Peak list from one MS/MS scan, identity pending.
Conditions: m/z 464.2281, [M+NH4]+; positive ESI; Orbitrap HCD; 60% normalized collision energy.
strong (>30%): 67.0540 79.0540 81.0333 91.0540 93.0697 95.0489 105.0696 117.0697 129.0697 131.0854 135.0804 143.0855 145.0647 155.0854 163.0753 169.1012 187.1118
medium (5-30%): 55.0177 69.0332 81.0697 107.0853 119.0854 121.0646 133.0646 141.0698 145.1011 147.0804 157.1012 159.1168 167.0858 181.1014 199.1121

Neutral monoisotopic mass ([M+NH4]+): 464.2281 - 18.0338 = 446.1943 Da
Candidates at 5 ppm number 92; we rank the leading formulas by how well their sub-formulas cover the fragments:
C19H27N8O3P -0.2 ppm, 100%
C24H30O8 +0.5 ppm, 100%
C20H27ClN8O2 -0.6 ppm, 100%
C18H23FN10O3 +0.9 ppm, 100%
C25H34O3S2 -1.5 ppm, 100%
Tie-break: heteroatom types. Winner C24H30O8 (+0.5 ppm, RDBE 10); runner-up C25H34O3S2 needs more element kinds.
Peak-by-peak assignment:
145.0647 C10H9O+, loss of C14H25NO7
117.0697 C9H9+, loss of C15H25NO8
105.0696 C8H9+, loss of C16H25NO8
81.0333 C5H5O+, loss of C19H29NO7
79.0540 C6H7+, loss of C18H27NO8
Which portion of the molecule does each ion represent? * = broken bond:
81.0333 *C(*)c1ccoc1
What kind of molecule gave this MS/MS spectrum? Dicarboxylic acids and derivatives
In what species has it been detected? Teucrium gnaphalodes
Pretty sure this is Gnaphalidin, C24H30O8, SMILES CC1CC(=O)C2(COC(C)=O)C(CCCC23CO3)C12CC(c1ccoc1)OC2OC(C)=O.
